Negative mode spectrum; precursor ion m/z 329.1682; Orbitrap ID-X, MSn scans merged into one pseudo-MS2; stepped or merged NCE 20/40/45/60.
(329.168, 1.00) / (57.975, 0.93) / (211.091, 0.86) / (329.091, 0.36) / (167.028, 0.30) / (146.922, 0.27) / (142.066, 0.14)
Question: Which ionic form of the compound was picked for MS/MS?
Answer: [M-H]-
Question: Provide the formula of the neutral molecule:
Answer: C19H26N2OS
Question: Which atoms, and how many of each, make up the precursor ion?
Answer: C19H25N2OS-
Question: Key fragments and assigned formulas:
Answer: 211.091 C10H15N2OS-; 167.028 C7H7N2OS-
Question: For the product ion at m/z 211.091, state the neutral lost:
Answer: C9H10
Question: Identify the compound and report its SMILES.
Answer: CCCCCc1c(C)[nH]c(SCc2cc(C)ccc2C)nc1=O
